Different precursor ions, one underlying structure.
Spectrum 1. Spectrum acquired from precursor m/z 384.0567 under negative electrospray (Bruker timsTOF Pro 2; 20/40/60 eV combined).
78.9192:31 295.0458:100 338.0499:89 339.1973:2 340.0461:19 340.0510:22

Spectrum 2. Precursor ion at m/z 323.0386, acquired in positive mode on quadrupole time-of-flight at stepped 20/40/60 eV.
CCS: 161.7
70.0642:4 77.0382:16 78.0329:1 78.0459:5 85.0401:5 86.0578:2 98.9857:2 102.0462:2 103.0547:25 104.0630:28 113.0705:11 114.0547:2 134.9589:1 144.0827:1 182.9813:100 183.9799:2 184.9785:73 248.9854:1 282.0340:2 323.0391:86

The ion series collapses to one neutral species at 339.0585 from 384.0567 as [M+HCOO]-; 339.0579 from 323.0386 as [M+H-NH3]+.
Formula	C14H18BrN3O2
Fragments	from the [M+HCOO]- precursor, 338.0499 C14H17BrN3O2-, 295.0458 C13H16BrN2O-, 78.9192 Br-
Smiles	N(C(=O)Cc1ccc(C)c(Br)c1)C1CCN(C(N)=O)C1
Name	3-[2-(3-bromo-4-methylphenyl)acetamido]pyrrolidine-1-carboxamide
